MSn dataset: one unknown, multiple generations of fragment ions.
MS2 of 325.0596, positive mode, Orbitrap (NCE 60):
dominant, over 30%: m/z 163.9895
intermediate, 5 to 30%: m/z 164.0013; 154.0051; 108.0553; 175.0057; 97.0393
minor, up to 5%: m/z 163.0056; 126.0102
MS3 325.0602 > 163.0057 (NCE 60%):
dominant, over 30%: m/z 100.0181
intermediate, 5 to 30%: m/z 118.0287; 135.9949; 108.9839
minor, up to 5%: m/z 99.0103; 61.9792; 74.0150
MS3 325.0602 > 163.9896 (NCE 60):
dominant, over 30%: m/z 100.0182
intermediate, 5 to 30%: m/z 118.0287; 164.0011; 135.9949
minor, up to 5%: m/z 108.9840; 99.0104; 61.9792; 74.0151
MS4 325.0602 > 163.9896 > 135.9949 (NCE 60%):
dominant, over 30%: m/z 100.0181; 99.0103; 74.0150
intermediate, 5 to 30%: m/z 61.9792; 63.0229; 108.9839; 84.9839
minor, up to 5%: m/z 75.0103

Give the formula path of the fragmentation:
C15H10ClN6O+ -(C7H6N4O)-> C8H4ClN2+
C15H10ClN6O+ -(C7H7N5)-> C8H3ClNO+ -(CO)-> C7H3ClN+
{"adduct": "[M+H]+", "formula": "C15H9ClN6O", "smiles": "N#Cc1ccc(Cl)c(C(=O)Nc2cnn(-c3ncccn3)c2)c1"}
